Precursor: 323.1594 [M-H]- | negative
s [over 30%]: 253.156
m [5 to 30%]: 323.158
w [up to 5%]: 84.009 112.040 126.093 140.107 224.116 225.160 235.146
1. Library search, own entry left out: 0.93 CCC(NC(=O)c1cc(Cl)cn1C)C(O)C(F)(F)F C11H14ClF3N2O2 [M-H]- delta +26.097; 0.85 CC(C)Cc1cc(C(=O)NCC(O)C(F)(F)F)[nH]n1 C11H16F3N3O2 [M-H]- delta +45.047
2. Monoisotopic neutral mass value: 324.1661
3. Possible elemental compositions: C14H23F3N2O3 (+1.8 ppm), C16H24N2O5 (-5.7 ppm), C12H22F6N2O (+9.4 ppm); 34 CHNOPSFCl formulas within 10 ppm
4. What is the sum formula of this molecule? C14H23F3N2O3
5. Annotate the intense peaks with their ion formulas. 253.156 C13H21N2O3-
6. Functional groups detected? amide, lactam, alcohol, trifluoromethyl
7. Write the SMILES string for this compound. CCC(NC(=O)CN1CCCCCCC1=O)C(O)C(F)(F)F
8. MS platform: Bruker timsTOF Pro 2
9. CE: 20/40/60 eV combined
10. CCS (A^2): 171.0
